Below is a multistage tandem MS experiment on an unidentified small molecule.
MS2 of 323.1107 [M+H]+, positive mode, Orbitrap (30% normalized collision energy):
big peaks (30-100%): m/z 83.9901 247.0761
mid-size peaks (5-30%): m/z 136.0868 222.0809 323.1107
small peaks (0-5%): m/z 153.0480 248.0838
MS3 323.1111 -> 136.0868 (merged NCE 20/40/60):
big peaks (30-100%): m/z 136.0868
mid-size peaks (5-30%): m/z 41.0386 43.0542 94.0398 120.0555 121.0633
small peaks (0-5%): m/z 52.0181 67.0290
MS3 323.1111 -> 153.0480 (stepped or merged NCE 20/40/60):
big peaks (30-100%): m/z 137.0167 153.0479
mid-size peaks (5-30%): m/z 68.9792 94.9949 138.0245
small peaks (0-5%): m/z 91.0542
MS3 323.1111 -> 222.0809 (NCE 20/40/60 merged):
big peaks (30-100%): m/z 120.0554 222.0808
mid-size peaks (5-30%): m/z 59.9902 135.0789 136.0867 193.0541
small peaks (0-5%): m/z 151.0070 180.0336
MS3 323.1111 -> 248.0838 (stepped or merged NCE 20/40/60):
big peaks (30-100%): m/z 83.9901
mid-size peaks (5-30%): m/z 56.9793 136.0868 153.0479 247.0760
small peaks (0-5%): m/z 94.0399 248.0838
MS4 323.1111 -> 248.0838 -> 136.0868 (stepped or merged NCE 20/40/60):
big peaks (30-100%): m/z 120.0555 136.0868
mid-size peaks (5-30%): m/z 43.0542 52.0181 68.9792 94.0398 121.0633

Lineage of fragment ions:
C13H19N6S2+ -(C3H7S)-> C10H12N6S+
Which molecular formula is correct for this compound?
C13H18N6S2
What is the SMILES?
CCCSCc1nnc2sc(-c3cc(C(C)C)[nH]n3)nn12
